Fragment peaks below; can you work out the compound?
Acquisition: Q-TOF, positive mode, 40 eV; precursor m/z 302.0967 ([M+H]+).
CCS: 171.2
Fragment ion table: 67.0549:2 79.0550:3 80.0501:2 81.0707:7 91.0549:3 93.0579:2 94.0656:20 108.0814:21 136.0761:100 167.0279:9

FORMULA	C15H15N3O2S
SMILES	C1CCc2nc(Cn3cnc4c(C)csc4c3=O)oc2C1
